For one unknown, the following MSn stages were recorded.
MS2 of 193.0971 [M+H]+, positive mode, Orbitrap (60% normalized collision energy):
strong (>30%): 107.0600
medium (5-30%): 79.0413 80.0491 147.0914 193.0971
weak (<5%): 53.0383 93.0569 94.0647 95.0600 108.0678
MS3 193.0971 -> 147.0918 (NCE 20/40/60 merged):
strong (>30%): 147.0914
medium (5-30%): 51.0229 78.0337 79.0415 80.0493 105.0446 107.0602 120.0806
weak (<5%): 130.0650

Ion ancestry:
C10H13N2O2+ -(CH2O2)-> C9H11N2+
Empirical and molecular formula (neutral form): C10H12N2O2. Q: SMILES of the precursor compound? O=C(O)C1CCN(c2ccncc2)C1.
